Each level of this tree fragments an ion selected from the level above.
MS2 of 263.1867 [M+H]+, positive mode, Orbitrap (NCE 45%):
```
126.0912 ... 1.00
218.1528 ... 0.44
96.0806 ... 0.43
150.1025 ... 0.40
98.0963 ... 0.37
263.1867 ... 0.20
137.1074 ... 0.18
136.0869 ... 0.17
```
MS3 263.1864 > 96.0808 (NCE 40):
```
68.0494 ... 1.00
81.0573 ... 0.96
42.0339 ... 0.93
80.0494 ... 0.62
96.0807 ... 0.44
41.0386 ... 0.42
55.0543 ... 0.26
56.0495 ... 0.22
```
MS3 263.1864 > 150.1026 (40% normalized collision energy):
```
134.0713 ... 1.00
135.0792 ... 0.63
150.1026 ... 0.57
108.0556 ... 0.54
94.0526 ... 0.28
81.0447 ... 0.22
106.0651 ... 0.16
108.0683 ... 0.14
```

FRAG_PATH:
C14H23N4O+ -(C8H13N3O)-> C6H10N+
C14H23N4O+ -(C6H11NO)-> C8H12N3+
Question: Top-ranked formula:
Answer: C14H22N4O
Question: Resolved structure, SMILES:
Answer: CC1CN(C2COC2)CC(C)N1c1ccc(N)nc1
